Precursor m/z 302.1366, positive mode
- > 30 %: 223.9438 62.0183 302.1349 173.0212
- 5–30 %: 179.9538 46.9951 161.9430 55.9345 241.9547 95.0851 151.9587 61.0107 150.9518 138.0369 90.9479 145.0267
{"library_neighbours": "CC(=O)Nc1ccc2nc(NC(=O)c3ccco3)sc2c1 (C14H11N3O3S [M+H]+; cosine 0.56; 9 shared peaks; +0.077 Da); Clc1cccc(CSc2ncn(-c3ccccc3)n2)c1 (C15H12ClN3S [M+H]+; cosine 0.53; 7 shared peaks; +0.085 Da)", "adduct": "[M+H]+", "neutral_mass": "301.1290", "formula": "C15H18F3NO2", "groups": "amide, benzene ring, trifluoromethyl", "smiles": "C1(C)(CNC(=O)c2cccc(C(F)(F)F)c2)CCOCC1", "instrument": "Orbitrap ID-X", "collision_energy": "merged NCE 20/30/60"}
